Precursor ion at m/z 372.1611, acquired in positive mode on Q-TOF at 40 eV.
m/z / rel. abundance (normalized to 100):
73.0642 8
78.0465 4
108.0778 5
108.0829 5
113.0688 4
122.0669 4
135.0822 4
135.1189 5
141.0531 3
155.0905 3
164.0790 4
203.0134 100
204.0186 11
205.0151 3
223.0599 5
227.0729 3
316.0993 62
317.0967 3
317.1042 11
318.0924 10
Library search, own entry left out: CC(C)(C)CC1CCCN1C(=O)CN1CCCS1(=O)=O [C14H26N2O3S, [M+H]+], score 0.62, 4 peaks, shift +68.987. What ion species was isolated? [M+Na]+. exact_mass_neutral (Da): 349.1712. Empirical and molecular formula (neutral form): C19H27NO3S. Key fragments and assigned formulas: 203.0134 C9H8NaO2S+; 108.0778 C5H11NNa+; 78.0465 C6H6+; 73.0642 C4H9O+. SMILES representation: CC(C)CC(NC(=O)C1Cc2ccccc2S1)C(=O)OC(C)(C)C. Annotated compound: tert-butyl (2R)-2-[(2,3-dihydro-1-benzothiophen-2-yl)formamido]-4-methylpentanoate.
